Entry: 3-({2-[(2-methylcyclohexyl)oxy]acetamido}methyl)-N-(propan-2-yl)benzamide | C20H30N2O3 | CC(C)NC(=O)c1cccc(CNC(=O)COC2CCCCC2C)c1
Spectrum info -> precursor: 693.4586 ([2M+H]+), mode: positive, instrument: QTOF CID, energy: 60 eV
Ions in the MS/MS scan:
mz,intensity,formula
97.100,9,C7H13+
118.066,3,C8H8N+
119.049,29,C8H7O+
176.107,43,C11H14NO+
177.104,2,C10H13N2O+
192.066,100,C10H10NO3+
193.064,5,
193.137,4,C11H17N2O+
251.138,41,
251.144,9,
Ion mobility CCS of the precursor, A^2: 277.4
